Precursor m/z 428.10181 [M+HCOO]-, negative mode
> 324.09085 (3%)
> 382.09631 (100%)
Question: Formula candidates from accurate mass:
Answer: C15H23F2NO4S2 (-0.1 ppm), C20H18ClN3O3 (-0.2 ppm), C12H24F3NO5S2 (-3.1 ppm), C14H22FNO8S (-3.7 ppm); 65 CHNOPSFCl formulas within 5 ppm
Question: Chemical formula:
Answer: C20H18ClN3O3
Question: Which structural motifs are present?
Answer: amide, benzene ring, aryl chloride
Question: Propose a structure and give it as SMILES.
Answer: CCOc1ccc(-c2cccc(NC(=O)COc3ccc(Cl)cc3)c2)nn1
Question: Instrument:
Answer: Orbitrap ID-X
Question: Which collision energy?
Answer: NCE 15
